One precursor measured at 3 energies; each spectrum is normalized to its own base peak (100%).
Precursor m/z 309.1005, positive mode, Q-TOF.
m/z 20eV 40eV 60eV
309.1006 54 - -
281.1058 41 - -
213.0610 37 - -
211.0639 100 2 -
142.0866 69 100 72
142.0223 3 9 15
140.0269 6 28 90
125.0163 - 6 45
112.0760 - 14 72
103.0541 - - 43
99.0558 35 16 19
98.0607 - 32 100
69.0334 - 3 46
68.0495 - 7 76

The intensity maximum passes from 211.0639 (C10H12ClN2O+) at low energy to 98.0607 (C5H8NO+) at high energy.
ADDUCT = [M+H]+
FRAGMENTS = 281.1058 C14H18ClN2O2+; 211.0639 C10H12ClN2O+; 142.0866 C7H12NO2+; 140.0269 C7H7ClN+; 125.0163 C7H6Cl+; 112.0760 C6H10NO+; 99.0558 C4H7N2O+; 98.0607 C5H8NO+
FORMULA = C15H17ClN2O3
SMILES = O=C1NCCN(C(=O)C2CCOC2)C1c1ccccc1Cl
